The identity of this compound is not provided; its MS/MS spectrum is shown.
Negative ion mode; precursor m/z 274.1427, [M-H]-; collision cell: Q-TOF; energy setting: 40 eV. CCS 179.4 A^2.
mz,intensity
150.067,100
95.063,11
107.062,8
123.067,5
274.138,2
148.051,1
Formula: C12H17N7O
What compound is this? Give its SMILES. CCCC(NC(=O)c1cn2c(n1)CCC2)c1nnn[nH]1
